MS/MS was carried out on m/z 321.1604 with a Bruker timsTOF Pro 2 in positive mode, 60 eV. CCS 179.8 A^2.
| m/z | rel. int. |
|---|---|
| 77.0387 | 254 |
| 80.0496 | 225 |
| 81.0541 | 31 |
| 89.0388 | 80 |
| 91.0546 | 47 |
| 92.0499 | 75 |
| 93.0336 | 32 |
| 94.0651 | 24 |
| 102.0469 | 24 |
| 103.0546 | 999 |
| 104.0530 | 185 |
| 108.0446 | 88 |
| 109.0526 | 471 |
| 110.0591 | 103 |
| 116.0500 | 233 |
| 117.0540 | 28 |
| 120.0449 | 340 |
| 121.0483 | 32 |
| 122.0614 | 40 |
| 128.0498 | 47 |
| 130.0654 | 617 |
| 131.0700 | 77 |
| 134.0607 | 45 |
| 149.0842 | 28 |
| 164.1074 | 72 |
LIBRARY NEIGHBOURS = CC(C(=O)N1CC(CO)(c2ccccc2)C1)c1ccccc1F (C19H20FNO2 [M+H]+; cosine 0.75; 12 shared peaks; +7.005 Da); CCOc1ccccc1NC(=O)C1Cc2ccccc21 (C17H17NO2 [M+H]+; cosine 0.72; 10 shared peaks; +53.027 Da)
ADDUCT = [M+H]+
FORMULA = C20H20N2O2
FRAGMENTS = 130.0654 C9H8N+, 109.0526 C6H7NO+, 103.0546 C8H7+
SMILES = CC1(C)CN(C(=O)CCc2ccc(C#N)cc2)c2ccccc2O1
